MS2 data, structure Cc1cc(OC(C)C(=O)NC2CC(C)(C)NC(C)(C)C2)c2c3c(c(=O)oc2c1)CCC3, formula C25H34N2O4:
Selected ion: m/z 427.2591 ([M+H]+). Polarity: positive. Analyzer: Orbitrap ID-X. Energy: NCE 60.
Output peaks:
mz,intensity
58.0649,999
81.0696,577
84.0805,789
110.0962,240
123.1166,505
215.0702,197
217.0859,201
243.1015,863
